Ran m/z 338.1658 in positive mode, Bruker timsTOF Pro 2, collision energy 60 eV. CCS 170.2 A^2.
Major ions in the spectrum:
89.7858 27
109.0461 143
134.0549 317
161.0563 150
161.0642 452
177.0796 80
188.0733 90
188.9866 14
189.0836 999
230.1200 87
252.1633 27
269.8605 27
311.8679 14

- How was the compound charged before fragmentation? [M+H]+
- Molecular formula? C20H20FN3O
- Please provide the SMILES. Cc1cc(N2CCC(OCc3ccncc3)C2)c2cc(F)ccc2n1
- Identify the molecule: 6-fluoro-2-methyl-4-{3-[(pyridin-4-yl)methoxy]pyrrolidin-1-yl}quinoline
